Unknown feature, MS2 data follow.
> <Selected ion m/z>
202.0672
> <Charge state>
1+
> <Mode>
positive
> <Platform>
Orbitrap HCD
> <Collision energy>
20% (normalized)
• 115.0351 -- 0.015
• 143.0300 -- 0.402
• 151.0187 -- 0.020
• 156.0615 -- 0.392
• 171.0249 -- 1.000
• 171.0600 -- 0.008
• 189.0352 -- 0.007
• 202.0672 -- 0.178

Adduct [M+H]+ -> M = 202.0672 - 1.0073 = 201.0599 Da
Note: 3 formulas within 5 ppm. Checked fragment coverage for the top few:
C9H9F2NO2 -1.1 ppm, 98%
C4H10ClF2N5 +3.2 ppm, 0%
C12H8FNO +4.6 ppm, 0%
C9H9F2NO2 accounts for m/z 156.0615 as C8H8F2N+, something the runner-up C4H10ClF2N5 cannot do.
Final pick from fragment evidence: C9H9F2NO2, at -1.1 ppm, RDBE 5.
Fragments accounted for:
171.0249 C8H5F2O2+, loss of methylamine (CH5N)
156.0615 C8H8F2N+, loss of formic acid (or H2O + CO) (CH2O2)
143.0300 C7H5F2O+, loss of C2H5NO
These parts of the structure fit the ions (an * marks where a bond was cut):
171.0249 *C(C(=O)O)c1ccc(F)cc1F
156.0615 *C(NC)c1ccc(F)cc1F
Identified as CNC(C(=O)O)c1ccc(F)cc1F (molecular formula C9H9F2NO2).
